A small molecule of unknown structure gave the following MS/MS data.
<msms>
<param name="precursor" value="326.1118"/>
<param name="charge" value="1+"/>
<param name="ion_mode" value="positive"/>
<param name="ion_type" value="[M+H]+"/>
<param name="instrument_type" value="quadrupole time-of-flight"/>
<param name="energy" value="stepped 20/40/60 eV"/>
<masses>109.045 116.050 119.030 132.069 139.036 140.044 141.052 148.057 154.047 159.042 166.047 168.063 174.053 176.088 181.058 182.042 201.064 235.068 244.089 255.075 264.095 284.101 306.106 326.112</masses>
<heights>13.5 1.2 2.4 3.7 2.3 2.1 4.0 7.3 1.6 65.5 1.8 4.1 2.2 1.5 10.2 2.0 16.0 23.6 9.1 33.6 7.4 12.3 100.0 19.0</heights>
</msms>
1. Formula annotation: C15H14F3N3O2
2. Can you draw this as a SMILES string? CC(=O)N1CC(c2nc(Cc3cccc(C(F)(F)F)c3)no2)C1
